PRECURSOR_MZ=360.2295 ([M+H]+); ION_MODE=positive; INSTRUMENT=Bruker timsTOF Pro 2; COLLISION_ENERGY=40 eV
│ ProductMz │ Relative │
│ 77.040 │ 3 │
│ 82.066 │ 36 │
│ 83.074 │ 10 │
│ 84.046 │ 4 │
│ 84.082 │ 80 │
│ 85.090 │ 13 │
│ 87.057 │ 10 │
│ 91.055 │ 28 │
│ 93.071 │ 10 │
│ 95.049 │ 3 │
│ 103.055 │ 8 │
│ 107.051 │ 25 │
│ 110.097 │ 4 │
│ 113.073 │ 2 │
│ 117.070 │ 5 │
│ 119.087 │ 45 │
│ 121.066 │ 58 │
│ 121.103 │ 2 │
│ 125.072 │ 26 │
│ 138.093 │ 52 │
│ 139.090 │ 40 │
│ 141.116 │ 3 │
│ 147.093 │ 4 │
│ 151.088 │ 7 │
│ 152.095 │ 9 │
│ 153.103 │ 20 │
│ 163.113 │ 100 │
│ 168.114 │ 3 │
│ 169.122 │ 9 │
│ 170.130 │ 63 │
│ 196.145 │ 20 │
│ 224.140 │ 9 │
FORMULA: C20H29N3O3
FRAGMENTS: 170.130 C8H16N3O+; 163.113 C11H15O+; 138.093 C8H12NO+; 121.066 C8H9O+; 119.087 C9H11+; 91.055 C7H7+; 84.082 C5H10N+; 82.066 C5H8N+
DIAGNOSTIC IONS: 91.055 = benzyl/tropylium, 84.082 = tetrahydropyridinium (piperidine type)
SMILES: CC(Oc1cccc(C(C)C)c1)C(=O)N1CCC(N2CCNC2=O)CC1
